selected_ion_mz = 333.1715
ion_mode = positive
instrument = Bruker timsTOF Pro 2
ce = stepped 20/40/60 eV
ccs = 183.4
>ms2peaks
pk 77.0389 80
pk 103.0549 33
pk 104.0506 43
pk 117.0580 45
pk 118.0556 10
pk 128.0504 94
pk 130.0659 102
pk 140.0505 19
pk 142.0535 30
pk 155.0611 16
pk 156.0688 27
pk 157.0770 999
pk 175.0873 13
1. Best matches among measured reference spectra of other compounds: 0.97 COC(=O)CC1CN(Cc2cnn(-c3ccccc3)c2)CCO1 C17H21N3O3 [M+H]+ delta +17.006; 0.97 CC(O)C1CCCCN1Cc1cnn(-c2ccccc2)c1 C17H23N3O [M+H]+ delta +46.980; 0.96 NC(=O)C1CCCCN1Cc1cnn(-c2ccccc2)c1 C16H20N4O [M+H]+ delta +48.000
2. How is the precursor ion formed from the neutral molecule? [M+H]+
3. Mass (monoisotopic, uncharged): 332.1637
4. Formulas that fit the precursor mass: C20H20N4O (+1.5 ppm), C16H25FO6 (+2.1 ppm), C13H17FN10 (+6.2 ppm); 42 CHNOPSFCl formulas within 10 ppm
5. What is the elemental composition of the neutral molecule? C20H20N4O
6. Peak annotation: 157.0770 C10H9N2+; 130.0659 C9H8N+; 128.0504 C9H6N+
7. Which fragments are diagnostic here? 77.0389 = phenyl
8. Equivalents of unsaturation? 13
9. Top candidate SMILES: NC(=O)C1Cc2ccccc2CN1Cc1cnn(-c2ccccc2)c1
